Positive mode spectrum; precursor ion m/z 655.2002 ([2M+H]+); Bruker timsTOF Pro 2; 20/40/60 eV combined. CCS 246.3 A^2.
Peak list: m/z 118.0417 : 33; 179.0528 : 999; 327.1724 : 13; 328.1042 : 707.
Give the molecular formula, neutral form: C15H21NO3S2. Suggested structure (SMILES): c1cc(C(=O)N2CCCS(=O)(=O)CC2)ccc1CSCC. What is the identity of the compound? 4-{4-[(ethylsulfanyl)methyl]benzoyl}-1lambda6,4-thiazepane-1,1-dione.
